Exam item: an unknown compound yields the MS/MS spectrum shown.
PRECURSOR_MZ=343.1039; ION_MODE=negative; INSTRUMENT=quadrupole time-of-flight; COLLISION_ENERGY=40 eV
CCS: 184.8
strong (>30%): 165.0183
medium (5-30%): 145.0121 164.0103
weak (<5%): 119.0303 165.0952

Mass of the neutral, [M-H]- basis: 343.1039 + 1.0073 = 344.1112 Da
Accurate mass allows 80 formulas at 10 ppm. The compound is C17H17FN4OS (+1.4 ppm, 11 rings plus double bonds).
Formulas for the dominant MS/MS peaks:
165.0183 C9H6FS-, loss of C8H10N4O
164.0103 C9H5FS-, loss of C8H11N4O
145.0121 C9H5S-, loss of C8H11FN4O
Portions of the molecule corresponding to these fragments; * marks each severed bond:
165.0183 *c1sc2cccc(F)c2c1C
164.0103 *c1sc2cccc(F)c2c1C
145.0121 *c1sc2cccc(*)c2c1C
Final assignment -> 4-fluoro-3-methyl-N-{3-methyl-5H,6H,7H,8H-[1,2,4]triazolo[4,3-a]pyridin-6-yl}-1-benzothiophene-2-carboxamide, C17H17FN4OS, Cc1c(C(=O)NC2CCc3nnc(C)n3C2)sc2cccc(F)c12
